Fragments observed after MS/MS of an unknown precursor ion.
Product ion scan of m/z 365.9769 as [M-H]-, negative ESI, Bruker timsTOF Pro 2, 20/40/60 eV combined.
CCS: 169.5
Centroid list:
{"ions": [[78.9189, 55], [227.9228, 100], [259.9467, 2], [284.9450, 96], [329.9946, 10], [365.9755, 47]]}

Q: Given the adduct [M-H]-, what is the neutral mass? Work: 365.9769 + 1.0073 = 366.9842 Da.
Allowing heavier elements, C13H11BrClN5O fits at +1.7 ppm (RDBE 10).
Product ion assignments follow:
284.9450 C10H7BrClN2O-, loss of C3H3N3
227.9228 C8H4BrClN-, loss of C5H6N4O
78.9189 Br-, loss of C13H10ClN5O; bromide
Assign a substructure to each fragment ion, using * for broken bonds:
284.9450 *N(C)C(=O)c1[nH]c2ccc(Br)cc2c1Cl
227.9228 *c1[nH]c2ccc(Br)cc2c1Cl
The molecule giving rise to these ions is CN(Cc1nnc[nH]1)C(=O)c1[nH]c2ccc(Br)cc2c1Cl (C13H11BrClN5O).
